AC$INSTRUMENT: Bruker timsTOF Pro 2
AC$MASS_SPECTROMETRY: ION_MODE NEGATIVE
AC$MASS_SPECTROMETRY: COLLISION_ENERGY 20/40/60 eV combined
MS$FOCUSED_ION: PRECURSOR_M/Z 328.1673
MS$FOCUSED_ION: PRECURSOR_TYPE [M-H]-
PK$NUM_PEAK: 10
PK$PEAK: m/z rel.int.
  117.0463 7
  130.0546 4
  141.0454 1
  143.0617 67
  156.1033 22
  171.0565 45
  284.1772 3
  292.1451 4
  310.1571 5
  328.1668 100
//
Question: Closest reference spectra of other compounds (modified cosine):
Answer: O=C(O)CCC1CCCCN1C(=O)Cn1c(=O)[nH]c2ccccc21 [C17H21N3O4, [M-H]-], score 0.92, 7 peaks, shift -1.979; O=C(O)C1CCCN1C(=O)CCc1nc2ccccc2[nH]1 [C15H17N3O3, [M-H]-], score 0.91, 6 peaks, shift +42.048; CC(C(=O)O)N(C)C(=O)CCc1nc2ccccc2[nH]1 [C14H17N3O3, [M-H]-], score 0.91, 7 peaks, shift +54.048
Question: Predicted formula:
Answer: C18H23N3O3
Question: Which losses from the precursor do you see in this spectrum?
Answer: H2O (water) to 310.1571; H4O2 (two waters) to 292.1451
Question: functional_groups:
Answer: carboxylic acid, amide, benzene ring, piperidine, imidazole
Question: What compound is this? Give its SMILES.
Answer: O=C(O)CCC1CCCN(C(=O)CCc2nc3ccccc3[nH]2)C1
